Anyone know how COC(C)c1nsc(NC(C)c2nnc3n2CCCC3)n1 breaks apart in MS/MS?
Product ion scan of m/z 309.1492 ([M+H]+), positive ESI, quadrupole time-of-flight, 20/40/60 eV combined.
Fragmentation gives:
Intense, above 30% of base peak: [124.087 [C6H10N3+] 150.103 [C8H12N3+] 277.123 [C12H17N6S+] 309.149 [C13H21N6OS+]]
Moderate, 5-30%: [101.017 [C3H5N2S+] 108.056 [C5H6N3+] 109.063 154.044 [C6H8N3S+]]
Faint, below 5%: [82.041 [C3H4N3+] 96.057 [C4H6N3+] 122.072 [C6H8N3+] 186.070 [C7H12N3OS+]]
Ion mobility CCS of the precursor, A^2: 168.6
